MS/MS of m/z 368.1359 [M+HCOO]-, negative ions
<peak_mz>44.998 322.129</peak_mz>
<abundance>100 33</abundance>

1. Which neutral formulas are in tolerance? C14H21ClF3N3 (+0.3 ppm), C17H17N5O2 (-1.6 ppm), C12H17F4N5O (+2.4 ppm), C14H26FNO2S2 (-3.7 ppm), C10H22FN7S2 (+4.6 ppm); 17 CHNOPSFCl formulas within 5 ppm
2. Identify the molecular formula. C17H17N5O2
3. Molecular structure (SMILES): O=C(Cn1cnc2nc3n(c2c1=O)CCC3)NCc1ccccc1
4. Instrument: Orbitrap ID-X
5. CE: NCE 20%
